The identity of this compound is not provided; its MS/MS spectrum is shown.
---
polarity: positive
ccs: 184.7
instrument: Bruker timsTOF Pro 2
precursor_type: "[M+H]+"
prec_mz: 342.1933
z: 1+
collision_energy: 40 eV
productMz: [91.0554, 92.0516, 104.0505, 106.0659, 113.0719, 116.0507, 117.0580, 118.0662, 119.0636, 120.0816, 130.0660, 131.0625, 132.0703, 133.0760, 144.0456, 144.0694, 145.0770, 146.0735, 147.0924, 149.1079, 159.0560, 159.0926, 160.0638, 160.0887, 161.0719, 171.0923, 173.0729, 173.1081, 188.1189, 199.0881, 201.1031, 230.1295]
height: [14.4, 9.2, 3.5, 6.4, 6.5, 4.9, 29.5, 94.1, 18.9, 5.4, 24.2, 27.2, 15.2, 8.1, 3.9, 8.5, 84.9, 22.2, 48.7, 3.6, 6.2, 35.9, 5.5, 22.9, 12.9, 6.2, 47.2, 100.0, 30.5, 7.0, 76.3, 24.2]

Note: [M+H]+ assumed; M = 342.1933 - 1.0073 = 341.1860 Da.
We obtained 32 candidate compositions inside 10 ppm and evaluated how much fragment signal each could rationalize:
C18H23N5O2 +2.5 ppm, 91%
C13H24ClN9 +5.0 ppm, 85%
C13H21F2N9 -8.1 ppm, 84%
With C18H23N5O2, the peak at m/z 113.0719 becomes C5H9N2O+; with C13H24ClN9 it stays unassigned.
C18H23N5O2 was retained as the molecular formula: +2.5 ppm, RDBE 10, best fragment agreement.
Annotated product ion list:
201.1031 C12H13N2O+, loss of C6H11N3O
188.1189 C11H14N3+, loss of C7H10N2O2
173.1081 C11H13N2+, loss of C7H11N3O2
173.0729 C10H9N2O+, loss of C8H15N3O
159.0926 C10H11N2+, loss of C8H13N3O2
147.0924 C9H11N2+, loss of C9H13N3O2
145.0770 C9H9N2+, loss of C9H15N3O2
118.0662 C8H8N+, loss of C10H16N4O2
117.0580 C8H7N+, loss of C10H17N4O2
The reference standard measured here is (4R,5S)-1-cyclopropyl-4-({[3-(propan-2-yl)-1,2,4-oxadiazol-5-yl]methyl}amino)-5-(pyridin-3-yl)pyrrolidin-2-one, C18H23N5O2, CC(C)c1noc(CNC2CC(=O)N(C3CC3)C2c2cccnc2)n1.
